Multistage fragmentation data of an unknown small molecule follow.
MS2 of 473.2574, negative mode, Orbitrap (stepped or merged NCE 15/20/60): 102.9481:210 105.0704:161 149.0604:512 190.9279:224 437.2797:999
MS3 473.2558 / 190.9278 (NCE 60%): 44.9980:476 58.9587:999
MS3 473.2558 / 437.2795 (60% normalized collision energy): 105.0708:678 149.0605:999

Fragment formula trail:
C27H38ClN2O3-, minus ClH gives C27H37N2O3-
ADDUCT: [M+Cl]-
FORMULA: C27H38N2O3
CLASS: Benzene and substituted derivatives / Benzoic acids and derivatives
SMILES: CC(C)(C)C(CCC)N(NC(=O)c1cccc(OC)c1CC)C(=O)c1cc(C)cc(C)c1
NAME: Veledimex
